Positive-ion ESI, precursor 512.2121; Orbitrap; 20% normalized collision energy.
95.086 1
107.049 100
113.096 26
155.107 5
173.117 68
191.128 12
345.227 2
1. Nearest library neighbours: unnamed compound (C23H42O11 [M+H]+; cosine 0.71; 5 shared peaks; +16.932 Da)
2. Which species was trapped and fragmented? [M+NH4]+
3. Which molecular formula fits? C24H30O11
4. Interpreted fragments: 155.107 C9H15O2+; 107.049 C7H7O+
5. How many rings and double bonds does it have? 10
